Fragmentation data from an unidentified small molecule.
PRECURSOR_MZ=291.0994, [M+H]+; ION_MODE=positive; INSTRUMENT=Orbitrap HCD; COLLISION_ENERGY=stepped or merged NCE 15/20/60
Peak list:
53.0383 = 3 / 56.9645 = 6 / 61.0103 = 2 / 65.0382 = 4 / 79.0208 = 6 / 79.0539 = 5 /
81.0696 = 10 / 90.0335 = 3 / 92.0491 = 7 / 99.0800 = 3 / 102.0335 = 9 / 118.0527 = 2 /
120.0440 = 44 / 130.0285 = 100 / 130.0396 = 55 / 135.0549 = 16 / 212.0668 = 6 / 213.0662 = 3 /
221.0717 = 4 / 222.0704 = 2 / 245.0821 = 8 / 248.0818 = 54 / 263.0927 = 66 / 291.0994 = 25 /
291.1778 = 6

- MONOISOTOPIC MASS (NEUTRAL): 290.0916
- Determine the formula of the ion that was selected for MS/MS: C15H11N6O+
- Label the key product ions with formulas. 221.0717 C14H9N2O+, 130.0396 C7H4N3+, 130.0285 C8H4NO+, 120.0440 C7H6NO+, 102.0335 C7H4N+, 92.0491 C6H6N+, 79.0539 C6H7+
- Composition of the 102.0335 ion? C7H4N+
- The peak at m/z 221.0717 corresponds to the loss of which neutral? CH2N4
- Best-fit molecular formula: C15H10N6O
- how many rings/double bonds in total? 14
- Functional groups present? amide, nitrile, benzene ring
- SMILES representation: N#Cc1cccc(C(=O)Nc2cccc(-c3nn[nH]n3)c2)c1
